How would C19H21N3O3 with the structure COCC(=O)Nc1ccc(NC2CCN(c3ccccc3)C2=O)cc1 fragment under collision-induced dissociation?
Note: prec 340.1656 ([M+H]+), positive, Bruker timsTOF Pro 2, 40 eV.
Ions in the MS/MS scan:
180.090 | 100 C9H12N2O2+
106.066 | 78 C7H8N+
120.069 | 75 C7H8N2+
207.114 | 49 C11H15N2O2+
121.077 | 46 C7H9N2+
108.069 | 26 C6H8N2+
107.063 | 25 C6H7N2+
150.079 | 25 C8H10N2O+
